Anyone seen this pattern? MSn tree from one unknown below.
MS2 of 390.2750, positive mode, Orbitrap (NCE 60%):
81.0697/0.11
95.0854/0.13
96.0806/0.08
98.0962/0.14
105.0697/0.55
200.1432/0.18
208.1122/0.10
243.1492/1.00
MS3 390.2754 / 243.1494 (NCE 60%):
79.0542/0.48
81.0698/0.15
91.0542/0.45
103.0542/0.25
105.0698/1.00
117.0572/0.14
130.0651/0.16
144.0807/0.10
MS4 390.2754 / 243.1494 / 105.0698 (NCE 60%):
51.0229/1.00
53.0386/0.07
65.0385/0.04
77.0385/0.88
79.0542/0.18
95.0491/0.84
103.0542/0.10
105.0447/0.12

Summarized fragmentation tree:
C22H36N3O3+, minus C7H17NO2 gives C15H19N2O+, minus C7H10N2O gives C8H9+
Adduct: [M+H]+
Formula: C22H35N3O3
Smiles: CC1CC(CNC(=O)NCC2CCN(CC(O)c3ccccc3)CC2)CCO1
